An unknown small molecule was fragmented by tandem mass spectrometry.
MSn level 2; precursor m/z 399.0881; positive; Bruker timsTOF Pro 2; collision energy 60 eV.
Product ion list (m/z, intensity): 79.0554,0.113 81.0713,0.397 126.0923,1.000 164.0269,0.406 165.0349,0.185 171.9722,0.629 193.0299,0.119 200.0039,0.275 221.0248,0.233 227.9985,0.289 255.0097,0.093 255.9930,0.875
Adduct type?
[M+H]+
Formula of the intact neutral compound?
C18H20Cl2N2O4
Any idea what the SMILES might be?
O=C(O)C1CCC(NC(=O)C2CCN(c3cc(Cl)ccc3Cl)C2=O)CC1
Identify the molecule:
4-[1-(2,5-dichlorophenyl)-2-oxopyrrolidine-3-amido]cyclohexane-1-carboxylic acid
